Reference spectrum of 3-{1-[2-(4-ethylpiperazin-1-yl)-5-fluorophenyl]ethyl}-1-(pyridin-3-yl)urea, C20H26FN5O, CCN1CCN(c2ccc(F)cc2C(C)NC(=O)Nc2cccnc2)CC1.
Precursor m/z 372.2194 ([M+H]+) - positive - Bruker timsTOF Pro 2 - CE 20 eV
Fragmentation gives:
strong (>30%): 121.0405 235.1610 372.2204
medium (5-30%): 252.1880 278.1670
Ion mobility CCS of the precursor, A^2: 187.8
